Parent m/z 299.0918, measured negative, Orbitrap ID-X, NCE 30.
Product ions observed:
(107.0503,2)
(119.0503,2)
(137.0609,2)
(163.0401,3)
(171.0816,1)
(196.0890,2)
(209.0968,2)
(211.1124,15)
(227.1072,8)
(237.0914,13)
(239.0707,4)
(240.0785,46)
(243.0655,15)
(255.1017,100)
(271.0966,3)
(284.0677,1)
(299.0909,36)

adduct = [M-H]-
neutral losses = CO (carbon monoxide) to 271.0966; CO2 (carbon dioxide) to 255.1017
formula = C17H16O5
class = Depsides and depsidones
smiles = Cc1cc(O)c(C)c2c1Oc1c(C)c(O)cc(C)c1C(=O)O2
